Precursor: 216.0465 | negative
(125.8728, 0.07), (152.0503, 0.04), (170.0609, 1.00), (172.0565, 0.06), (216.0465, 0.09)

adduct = [M-H]-
formula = C12H8FNO2
fragments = 172.0565 C11H7FN-, 152.0503 C11H6N-
smiles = O=C(O)c1ccc(-c2ccncc2)c(F)c1
instrument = Orbitrap ID-X
collision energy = NCE 20
